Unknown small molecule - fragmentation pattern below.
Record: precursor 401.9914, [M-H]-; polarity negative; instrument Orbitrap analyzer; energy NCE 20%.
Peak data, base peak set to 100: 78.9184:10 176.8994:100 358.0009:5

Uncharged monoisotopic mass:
402.9990
Formula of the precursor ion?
C17H13BrN3O2S-
Calculated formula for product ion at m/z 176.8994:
C2BrN3S-
Key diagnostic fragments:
78.9184 = bromide
Formula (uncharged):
C17H14BrN3O2S
Structural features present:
carboxylic acid; thioether; benzene ring; aryl bromide
What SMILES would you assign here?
O=C(O)CSc1nnc(Br)n1-c1ccc(C2CC2)c2ccccc12
What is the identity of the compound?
Lesinurad
